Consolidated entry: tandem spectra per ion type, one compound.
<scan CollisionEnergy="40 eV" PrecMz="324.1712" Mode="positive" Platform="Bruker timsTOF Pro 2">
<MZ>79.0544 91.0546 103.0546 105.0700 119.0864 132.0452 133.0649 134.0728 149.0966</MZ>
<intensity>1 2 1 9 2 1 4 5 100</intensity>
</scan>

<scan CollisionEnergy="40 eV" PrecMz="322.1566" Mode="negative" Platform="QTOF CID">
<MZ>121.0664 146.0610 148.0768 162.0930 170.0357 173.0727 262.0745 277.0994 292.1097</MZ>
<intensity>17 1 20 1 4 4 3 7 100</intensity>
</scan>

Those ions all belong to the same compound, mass 323.1639 from 324.1712 as [M+H]+; 323.1639 from 322.1566 as [M-H]-.
Formula	C19H21N3O2
Fragments	from the [M+H]+ precursor, 149.0966 C10H13O+, 134.0728 C7H8N3+, 133.0649 C9H9O+, 105.0700 C8H9+
Smiles	Cc1cc(CN(C)c2nc3ccccc3c(=O)[nH]2)cc(C)c1OC
Name	2-{[(4-methoxy-3,5-dimethylphenyl)methyl](methyl)amino}-3,4-dihydroquinazolin-4-one
